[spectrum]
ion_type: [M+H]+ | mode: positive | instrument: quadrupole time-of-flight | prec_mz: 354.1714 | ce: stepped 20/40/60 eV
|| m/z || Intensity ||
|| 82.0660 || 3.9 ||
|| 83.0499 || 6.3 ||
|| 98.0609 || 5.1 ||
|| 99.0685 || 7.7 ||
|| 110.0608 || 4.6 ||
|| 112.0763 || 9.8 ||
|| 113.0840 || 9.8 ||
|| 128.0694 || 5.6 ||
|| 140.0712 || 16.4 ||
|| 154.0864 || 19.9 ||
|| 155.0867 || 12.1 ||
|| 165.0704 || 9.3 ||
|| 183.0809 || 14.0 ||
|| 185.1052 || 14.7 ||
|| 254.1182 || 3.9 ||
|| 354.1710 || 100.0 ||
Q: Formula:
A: C21H23NO4
Q: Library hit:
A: 2-{[1,1'-biphenyl]-2-yloxy}-1-{2,9-dioxa-6-azaspiro[4.5]decan-6-yl}ethan-1-one
Q: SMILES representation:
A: C(=O)(COc1ccccc1-c1ccccc1)N1CCOCC12CCOC2
